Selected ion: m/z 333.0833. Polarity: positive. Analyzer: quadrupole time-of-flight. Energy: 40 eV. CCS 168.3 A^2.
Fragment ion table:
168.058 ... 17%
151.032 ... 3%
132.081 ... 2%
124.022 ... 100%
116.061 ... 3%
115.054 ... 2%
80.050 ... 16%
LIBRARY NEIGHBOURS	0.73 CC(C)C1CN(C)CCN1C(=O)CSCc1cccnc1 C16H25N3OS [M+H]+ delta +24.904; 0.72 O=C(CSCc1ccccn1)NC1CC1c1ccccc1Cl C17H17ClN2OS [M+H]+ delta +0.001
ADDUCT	[M+H]+
FORMULA	C17H17ClN2OS
PRECURSOR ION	C17H18ClN2OS+
SMILES	O=C(CSCc1ccncc1)NC1CC1c1ccccc1Cl
NAME	N-[2-(2-chlorophenyl)cyclopropyl]-2-{[(pyridin-4-yl)methyl]sulfanyl}acetamide
